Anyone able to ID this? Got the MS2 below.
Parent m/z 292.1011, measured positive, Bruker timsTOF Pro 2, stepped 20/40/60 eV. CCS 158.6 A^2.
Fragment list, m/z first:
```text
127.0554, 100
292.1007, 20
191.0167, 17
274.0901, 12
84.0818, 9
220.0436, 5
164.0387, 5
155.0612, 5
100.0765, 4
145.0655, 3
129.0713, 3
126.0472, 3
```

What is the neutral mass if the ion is [M+H]+? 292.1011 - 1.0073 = 291.0938 Da.
10 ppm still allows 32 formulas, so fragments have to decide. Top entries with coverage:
C13H11F2N5O +2.3 ppm, 100%
C15H17NO3S +3.1 ppm, 100%
C9H18N5O2PS +6.7 ppm, 100%
C8H14FN7O2S +8.4 ppm, 100%
Tie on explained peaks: C15H17NO3S vs C13H11F2N5O. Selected C15H17NO3S at +3.1 ppm, RDBE 8.
Assign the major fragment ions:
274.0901 C15H16NO2S+, loss of water (H2O)
220.0436 C11H10NO2S+, loss of C4H8O
191.0167 C10H7O2S+, loss of C5H11NO
127.0554 C10H7+, loss of C5H11NO3S
84.0818 C5H10N+, loss of C10H8O3S
Formula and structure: C15H17NO3S; C1CC(CO)N(S(=O)(=O)c2cccc3ccccc23)C1
